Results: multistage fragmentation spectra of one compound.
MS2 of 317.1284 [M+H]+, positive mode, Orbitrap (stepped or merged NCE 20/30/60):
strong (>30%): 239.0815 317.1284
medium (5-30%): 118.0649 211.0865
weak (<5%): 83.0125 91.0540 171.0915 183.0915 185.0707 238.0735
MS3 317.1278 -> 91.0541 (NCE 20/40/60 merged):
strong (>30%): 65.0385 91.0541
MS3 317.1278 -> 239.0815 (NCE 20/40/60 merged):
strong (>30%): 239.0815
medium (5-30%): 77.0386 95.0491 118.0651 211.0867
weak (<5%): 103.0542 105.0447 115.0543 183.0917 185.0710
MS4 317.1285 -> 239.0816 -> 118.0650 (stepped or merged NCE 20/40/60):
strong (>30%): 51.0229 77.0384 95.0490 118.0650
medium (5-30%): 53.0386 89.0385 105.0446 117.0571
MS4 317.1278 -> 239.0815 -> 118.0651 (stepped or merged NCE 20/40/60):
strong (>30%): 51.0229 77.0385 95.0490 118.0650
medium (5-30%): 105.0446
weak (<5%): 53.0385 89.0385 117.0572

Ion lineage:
C20H17N2O2+ -(C13H10N2O2)-> C7H7+
C20H17N2O2+ -(C6H6)-> C14H11N2O2+
Anyone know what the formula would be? C20H16N2O2. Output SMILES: Cc1c(C#N)c(O)c(Cc2ccccc2)c(=O)n1-c1ccccc1.
